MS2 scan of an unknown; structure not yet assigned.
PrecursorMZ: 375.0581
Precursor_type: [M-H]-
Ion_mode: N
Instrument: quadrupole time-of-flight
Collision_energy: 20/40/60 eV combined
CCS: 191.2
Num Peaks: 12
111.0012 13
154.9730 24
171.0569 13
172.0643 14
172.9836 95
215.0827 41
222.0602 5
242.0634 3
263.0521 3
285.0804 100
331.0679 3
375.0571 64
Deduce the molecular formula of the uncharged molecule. C18H17ClN2O3S
Q: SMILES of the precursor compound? CC(=O)N1CCc2cc(NC(=O)CS(=O)c3ccc(Cl)cc3)ccc21
